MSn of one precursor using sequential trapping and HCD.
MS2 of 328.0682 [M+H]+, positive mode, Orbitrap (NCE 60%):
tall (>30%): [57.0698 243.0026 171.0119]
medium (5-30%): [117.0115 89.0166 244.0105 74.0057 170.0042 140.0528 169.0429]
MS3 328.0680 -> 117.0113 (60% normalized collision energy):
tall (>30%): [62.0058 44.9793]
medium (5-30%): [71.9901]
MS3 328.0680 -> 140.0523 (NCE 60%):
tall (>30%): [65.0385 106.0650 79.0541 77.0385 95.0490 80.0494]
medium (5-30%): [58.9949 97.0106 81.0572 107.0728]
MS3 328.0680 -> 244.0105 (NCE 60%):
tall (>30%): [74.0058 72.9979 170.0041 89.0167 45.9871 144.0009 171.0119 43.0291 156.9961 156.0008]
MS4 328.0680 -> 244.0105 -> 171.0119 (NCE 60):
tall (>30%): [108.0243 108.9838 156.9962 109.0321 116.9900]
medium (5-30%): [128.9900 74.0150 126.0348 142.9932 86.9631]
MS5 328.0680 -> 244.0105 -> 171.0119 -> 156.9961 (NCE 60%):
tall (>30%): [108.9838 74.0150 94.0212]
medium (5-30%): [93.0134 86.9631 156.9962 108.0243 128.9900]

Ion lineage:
C14H16ClFN3OS+ -(C7H6ClFN2O)-> C7H10NS+
C14H16ClFN3OS+ -(C5H8O)-> C9H8ClFN3S+
Chemical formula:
C14H15ClFN3OS
Proposed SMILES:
CC(C)(C)C(=O)c1sc(Nc2ccc(F)c(Cl)c2)nc1N
